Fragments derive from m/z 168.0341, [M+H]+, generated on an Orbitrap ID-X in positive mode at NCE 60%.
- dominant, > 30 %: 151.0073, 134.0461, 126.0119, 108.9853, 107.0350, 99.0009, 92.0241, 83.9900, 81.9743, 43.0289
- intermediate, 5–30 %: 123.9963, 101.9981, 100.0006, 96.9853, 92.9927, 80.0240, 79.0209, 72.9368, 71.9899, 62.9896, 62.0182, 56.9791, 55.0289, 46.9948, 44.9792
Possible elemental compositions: C6H11Cl2N (-0.2 ppm), C5H5N5S (+1.5 ppm), C4H7ClFN3O (+3.9 ppm). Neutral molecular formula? C5H5N5S. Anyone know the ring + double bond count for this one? 6. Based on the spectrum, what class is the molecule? Imidazopyrimidines / Purines and purine derivatives. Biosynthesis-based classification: Alkaloids > Pseudoalkaloids > Purine alkaloids. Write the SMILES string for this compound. Nc1nc(S)c2[nH]cnc2n1. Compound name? 6-Thioguanine. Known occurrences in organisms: Paris polyphylla.
